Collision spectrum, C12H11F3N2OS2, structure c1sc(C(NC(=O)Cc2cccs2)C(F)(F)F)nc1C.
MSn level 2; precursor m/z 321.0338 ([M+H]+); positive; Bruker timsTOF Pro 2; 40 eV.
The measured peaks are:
97.0112 (100), 130.0127 (2), 136.0378 (2), 177.0304 (8), 180.0097 (98), 197.0367 (11)
